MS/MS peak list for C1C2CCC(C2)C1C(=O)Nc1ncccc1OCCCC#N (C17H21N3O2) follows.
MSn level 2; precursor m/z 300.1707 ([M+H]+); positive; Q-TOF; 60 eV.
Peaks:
mz,intensity
67.0545,2
77.0385,3
82.0527,8
84.0445,2
91.0542,3
93.0450,16
93.0703,10
94.0290,14
95.0859,100
110.0480,50
111.0558,84
178.0982,10
